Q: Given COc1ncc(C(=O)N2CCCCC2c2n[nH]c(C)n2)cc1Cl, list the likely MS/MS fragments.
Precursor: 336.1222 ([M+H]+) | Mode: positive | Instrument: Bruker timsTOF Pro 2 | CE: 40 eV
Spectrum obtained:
170.001 999 C7H5ClNO2+
142.006 106 C6H5ClNO+
114.011 54 C5H5ClN+
128.974 36
150.103 30 C8H12N3+
72.985 21
